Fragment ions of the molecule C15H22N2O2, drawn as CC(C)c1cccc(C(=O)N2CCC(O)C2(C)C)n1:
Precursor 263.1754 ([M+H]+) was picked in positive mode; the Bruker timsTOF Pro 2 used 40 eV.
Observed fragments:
- 77.040[10]
- 79.055[9]
- 81.071[8]
- 91.055[10]
- 92.050[3]
- 93.070[45]
- 103.055[6]
- 118.066[3]
- 120.081[100]
- 138.093[4]
- 148.077[10]
- 165.102[2]
- 177.103[5]
